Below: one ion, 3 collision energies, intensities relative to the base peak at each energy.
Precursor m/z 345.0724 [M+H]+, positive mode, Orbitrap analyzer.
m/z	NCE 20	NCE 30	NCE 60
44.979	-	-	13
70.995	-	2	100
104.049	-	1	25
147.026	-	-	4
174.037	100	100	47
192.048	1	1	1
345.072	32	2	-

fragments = 174.037 C10H8NS+
formula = C17H16N2O2S2
smiles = Cc1ccc(S(=O)(=O)NCc2csc(-c3ccccc3)n2)cc1
